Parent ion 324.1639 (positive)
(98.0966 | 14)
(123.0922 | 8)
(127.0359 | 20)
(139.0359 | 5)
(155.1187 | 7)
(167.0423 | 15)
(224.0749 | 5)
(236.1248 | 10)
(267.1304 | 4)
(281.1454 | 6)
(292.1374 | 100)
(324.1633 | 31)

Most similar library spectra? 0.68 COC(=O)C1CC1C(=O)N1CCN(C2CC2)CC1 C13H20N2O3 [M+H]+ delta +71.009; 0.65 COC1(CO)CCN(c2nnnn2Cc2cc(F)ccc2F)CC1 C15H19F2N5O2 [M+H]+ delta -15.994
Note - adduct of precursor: [M+H]+
Neutral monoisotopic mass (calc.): 323.1558
Possible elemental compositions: C15H19F2N5O (+2.7 ppm), C14H24ClF2N3O (-3.0 ppm), C13H25NO8 (-4.3 ppm), C12H23F2N5OS (-7.8 ppm), C14H21N5O4 (-8.4 ppm); 25 CHNOPSFCl formulas within 10 ppm
What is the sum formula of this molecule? C15H19F2N5O
Deduced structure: C1(OC)CCN(c2nnnn2Cc2cc(F)ccc2F)CC1C
Which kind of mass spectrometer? Bruker timsTOF Pro 2
CE: 20 eV
CCS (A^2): 168.5
